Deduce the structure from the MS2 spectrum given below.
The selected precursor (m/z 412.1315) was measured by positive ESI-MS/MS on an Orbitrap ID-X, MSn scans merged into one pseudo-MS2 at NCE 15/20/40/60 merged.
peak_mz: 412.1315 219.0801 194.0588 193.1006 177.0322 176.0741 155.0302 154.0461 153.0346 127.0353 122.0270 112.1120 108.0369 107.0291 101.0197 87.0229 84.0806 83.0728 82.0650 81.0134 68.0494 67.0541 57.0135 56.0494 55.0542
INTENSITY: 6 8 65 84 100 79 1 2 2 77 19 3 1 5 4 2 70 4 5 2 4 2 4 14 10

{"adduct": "[M+H]+", "formula": "C16H21F4N3O3S", "smiles": "CCS(=O)(=O)N1CCC(NC(=O)NCc2ccc(F)cc2C(F)(F)F)CC1"}
